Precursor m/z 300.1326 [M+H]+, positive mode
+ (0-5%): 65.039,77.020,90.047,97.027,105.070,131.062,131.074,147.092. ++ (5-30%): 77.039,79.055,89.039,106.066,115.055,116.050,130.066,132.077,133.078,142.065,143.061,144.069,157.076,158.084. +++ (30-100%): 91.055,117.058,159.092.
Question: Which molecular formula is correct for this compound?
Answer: C14H16F3N3O
Question: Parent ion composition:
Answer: C14H17F3N3O+
Question: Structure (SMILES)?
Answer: Cc1cccc2nc(CNC(=O)CCC(F)(F)F)n(C)c12
Question: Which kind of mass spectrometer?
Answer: Bruker timsTOF Pro 2
Question: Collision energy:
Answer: 60 eV
Question: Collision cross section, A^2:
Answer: 164.0
